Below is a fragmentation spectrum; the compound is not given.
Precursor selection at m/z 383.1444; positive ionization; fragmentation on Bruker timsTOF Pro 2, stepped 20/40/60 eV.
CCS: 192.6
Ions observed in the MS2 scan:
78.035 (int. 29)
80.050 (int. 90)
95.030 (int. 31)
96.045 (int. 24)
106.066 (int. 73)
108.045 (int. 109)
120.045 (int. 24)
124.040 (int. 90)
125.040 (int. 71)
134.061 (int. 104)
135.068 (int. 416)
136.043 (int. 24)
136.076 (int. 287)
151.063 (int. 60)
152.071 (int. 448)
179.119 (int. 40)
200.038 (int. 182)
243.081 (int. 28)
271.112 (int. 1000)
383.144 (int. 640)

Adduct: [M+H]+
Formula: C18H23FN2O4S
Groups: sulfonamide; benzene ring; pyridine; aryl fluoride
Smiles: CCN(CC)S(=O)(=O)c1ccc(=O)n(CCCOc2ccc(F)cc2)c1
